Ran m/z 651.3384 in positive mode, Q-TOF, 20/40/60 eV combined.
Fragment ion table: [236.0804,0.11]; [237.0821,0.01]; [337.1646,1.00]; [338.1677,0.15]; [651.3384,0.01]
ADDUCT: [2M+Na]+
FORMULA: C17H22N4O2
FRAGMENTS: 337.1646 C17H22N4NaO2+, 236.0804 C12H11N3NaO+
SMILES: O1CCN(C(=O)Nc2cc(C)n(-c3ccc(C)cc3)n2)C(C)C1
